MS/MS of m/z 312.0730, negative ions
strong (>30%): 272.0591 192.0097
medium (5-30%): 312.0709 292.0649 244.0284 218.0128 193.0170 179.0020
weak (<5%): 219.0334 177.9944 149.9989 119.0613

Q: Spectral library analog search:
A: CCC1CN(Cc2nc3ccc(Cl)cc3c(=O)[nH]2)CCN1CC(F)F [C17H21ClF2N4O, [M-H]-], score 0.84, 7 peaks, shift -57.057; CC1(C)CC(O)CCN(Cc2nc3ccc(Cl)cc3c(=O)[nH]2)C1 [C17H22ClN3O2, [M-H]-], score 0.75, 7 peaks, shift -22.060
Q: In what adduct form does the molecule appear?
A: [M-H]-
Q: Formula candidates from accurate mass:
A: C10H15F3N3O3P (-0.1 ppm), C11H17F2NO5S (+2.3 ppm), C14H11N5O4 (-2.6 ppm), C14H14ClF2N3O (+3.0 ppm), C9H17ClFN5O2S (+8.7 ppm); 52 CHNOPSFCl formulas within 10 ppm
Q: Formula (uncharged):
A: C14H14ClF2N3O
Q: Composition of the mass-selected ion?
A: C14H13ClF2N3O-
Q: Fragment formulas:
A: 272.0591 C14H11ClN3O-, 193.0170 C9H6ClN2O-, 192.0097 C9H5ClN2O-
Q: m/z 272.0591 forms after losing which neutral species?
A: F2H2
Q: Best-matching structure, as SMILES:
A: O=c1[nH]c(CN2CCCC2C(F)F)nc2ccc(Cl)cc12
Q: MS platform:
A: Bruker timsTOF Pro 2
Q: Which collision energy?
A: 40 eV
Q: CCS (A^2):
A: 167.5
